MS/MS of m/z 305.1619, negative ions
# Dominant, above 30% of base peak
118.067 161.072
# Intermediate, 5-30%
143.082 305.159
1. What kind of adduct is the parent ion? [M-H]-
2. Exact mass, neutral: 306.1692
3. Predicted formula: C15H22N4O3
4. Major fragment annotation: 161.072 C9H9N2O-; 143.082 C6H11N2O2-; 118.067 C8H8N-
5. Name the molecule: 1-{1-[4-(carbamoylamino)phenyl]ethyl}-3-[(oxolan-2-yl)methyl]urea
6. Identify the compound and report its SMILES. CC(NC(=O)NCC1CCCO1)c1ccc(NC(N)=O)cc1
7. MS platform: Bruker timsTOF Pro 2
8. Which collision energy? 20/40/60 eV combined
9. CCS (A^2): 172.1
